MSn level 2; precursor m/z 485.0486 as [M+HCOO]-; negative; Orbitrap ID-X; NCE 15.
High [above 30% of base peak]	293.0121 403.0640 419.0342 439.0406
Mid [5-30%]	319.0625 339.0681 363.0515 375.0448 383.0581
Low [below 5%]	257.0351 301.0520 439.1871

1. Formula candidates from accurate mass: C18H17O11P (-1.0 ppm), C18H12ClF3N4O4 (+1.1 ppm), C13H16Cl2F2N8OS (-2.0 ppm), C20H12N2O10 (+2.7 ppm); 180 CHNOPSFCl formulas within 5 ppm
2. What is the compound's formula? C18H12ClF3N4O4
3. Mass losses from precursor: CH2O2 (formic acid from the adduct) to 439.0406
4. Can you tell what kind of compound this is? Organoheterocyclic compounds > Quinolines and derivatives > Quinoline carboxylic acids
5. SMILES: Nc1nc(-n2cc(C(=O)O)c(=O)c3cc(F)c(N4CC(O)C4)c(Cl)c32)c(F)cc1F
6. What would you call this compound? Delafloxacin
